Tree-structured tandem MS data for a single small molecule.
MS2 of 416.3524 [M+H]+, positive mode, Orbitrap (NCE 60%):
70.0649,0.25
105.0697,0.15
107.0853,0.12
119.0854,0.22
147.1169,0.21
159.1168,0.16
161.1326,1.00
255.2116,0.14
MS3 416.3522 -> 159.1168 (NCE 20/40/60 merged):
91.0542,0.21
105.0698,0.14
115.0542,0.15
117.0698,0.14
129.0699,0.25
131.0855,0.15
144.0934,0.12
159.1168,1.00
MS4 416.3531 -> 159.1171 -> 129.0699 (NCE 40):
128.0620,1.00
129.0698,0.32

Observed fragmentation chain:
C27H46NO2+ -(C15H31NO2)-> C12H15+ -(C2H6)-> C10H9+
{"formula": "C27H45NO2", "class": "Lipids and lipid-like molecules > Steroids and steroid derivatives > Steroidal alkaloids", "smiles": "CC1CCC2(NC1)OC1CC3C4CCC5CC(O)CCC5(C)C4CCC3(C)C1C2C", "name": "Tomatidine", "reported_from": "Solanum lycopersicum, Solanum pimpinellifolium, Solanum dulcamara, Solanum demissum and 12 more"}
